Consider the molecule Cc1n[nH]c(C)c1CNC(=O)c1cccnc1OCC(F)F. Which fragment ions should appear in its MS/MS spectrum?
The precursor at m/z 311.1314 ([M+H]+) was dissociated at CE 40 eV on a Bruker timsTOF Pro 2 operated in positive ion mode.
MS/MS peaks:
Tall (over 30%): 109.0765. Medium (5 to 30%): 97.0768; 186.0365. Short (up to 5%): 68.0504; 166.0303.
